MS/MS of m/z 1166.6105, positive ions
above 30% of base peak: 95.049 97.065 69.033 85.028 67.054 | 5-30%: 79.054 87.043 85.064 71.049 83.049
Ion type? [M+NH4]+
Molecular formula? C59H88O22
Annotate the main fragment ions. 85.028 C4H5O2+; 69.033 C4H5O+; 67.054 C5H7+
Chemotaxonomic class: Lipids and lipid-like molecules > Steroids and steroid derivatives > Steroidal glycosides
Structure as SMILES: COC1CC(OC2CCC3(C)C(=CCC4C3C(OC(C)=O)C(OC(=O)C=Cc3ccccc3)C3(C)C(C(C)O)CCC43O)C2)OC(C)C1OC1CC(OC)C(OC2OC(C)C(OC3OC(CO)C(O)C(O)C3O)C(OC)C2O)C(C)O1
Instrument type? Orbitrap ID-X
Which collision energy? 60% (normalized)
